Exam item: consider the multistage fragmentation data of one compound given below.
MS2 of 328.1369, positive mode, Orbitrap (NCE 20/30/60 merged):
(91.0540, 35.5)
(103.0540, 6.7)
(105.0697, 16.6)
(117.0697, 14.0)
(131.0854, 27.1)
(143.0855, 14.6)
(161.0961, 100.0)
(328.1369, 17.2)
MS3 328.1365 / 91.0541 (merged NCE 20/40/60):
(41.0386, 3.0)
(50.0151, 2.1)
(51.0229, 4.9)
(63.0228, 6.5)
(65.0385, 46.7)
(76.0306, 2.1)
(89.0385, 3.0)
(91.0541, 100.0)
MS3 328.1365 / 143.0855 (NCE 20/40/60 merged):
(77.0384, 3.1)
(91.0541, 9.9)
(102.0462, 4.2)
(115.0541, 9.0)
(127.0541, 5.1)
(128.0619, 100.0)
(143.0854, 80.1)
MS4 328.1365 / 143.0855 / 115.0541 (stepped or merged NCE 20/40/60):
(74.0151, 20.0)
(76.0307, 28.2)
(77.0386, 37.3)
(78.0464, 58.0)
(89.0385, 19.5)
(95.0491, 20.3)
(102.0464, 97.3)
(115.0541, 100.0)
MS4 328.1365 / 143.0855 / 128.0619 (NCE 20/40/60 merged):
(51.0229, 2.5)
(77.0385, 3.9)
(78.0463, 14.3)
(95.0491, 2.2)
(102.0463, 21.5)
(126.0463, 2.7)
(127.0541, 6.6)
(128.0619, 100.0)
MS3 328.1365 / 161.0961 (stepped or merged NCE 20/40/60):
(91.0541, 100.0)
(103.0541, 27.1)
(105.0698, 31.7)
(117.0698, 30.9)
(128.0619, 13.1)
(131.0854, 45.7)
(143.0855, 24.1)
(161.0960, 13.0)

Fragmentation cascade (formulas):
C19H22NO2S+, minus C12H15NO2S gives C7H7+
C19H22NO2S+, minus C8H11NO2S gives C11H11+, minus C2H4 gives C9H7+
C19H22NO2S+, minus C8H11NO2S gives C11H11+, minus CH3 gives C10H8+
C19H22NO2S+, minus C8H9NOS gives C11H13O+
ADDUCT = [M+H-H2O]+
FORMULA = C19H23NO3S
SMILES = CC(O)(CNC(=O)C1(c2ccccc2)CCOCC1)c1cccs1
